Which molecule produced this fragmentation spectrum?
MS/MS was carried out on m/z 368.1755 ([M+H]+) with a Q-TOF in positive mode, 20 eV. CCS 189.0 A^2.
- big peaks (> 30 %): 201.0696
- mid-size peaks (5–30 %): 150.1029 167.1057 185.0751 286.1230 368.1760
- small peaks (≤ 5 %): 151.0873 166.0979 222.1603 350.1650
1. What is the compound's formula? C16H25N5O3S
2. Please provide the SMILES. CCc1nn(C)c(CC)c1S(=O)(=O)NC1CCOC1c1cnn(C)c1
